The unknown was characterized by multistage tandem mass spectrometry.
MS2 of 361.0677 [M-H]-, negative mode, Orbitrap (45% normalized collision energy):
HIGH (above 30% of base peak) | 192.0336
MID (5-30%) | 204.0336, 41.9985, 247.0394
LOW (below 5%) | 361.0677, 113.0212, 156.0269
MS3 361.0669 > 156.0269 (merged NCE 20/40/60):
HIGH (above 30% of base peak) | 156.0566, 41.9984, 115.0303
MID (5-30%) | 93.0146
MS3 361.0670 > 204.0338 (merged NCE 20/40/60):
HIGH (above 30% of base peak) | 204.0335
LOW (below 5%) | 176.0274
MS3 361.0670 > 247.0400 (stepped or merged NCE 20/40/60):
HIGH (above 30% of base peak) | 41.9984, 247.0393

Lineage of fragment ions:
C17H12ClF2N4O- -(C10H8ClN3)-> C7H4F2NO-
C17H12ClF2N4O- -(C7H5F2NO)-> C10H7ClN3-
C17H12ClF2N4O- -(C6H4F2)-> C11H8ClN4O-
1. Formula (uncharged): C17H13ClF2N4O
2. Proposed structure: c1c(F)cc(F)cc1C(=O)NCCc1nc(-c2ccc(Cl)cc2)n[nH]1
